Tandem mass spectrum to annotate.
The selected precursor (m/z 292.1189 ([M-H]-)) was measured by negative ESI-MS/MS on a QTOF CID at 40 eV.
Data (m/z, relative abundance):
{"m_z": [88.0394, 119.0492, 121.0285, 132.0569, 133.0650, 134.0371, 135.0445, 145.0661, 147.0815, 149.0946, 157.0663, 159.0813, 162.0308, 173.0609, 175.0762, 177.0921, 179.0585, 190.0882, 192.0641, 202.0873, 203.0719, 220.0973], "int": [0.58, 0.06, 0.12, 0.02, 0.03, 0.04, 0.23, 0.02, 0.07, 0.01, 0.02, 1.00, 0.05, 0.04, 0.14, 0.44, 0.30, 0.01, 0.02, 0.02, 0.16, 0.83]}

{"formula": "C15H19NO5", "rdbe": "7", "smiles": "O=C(O)CCNC(=O)CCc1ccc2c(c1)OCCCO2"}
